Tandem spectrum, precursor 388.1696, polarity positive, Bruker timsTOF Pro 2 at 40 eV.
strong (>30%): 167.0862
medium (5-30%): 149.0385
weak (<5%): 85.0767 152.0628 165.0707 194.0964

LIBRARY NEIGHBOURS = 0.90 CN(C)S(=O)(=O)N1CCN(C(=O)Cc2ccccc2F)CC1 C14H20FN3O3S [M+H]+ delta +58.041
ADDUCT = [M+H]+
FORMULA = C20H25N3O3S
NAME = 4-(2-{[1,1'-biphenyl]-4-yl}acetyl)-N,N-dimethylpiperazine-1-sulfonamide
SMILES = S(=O)(=O)(N(C)C)N1CCN(C(=O)Cc2ccc(-c3ccccc3)cc2)CC1
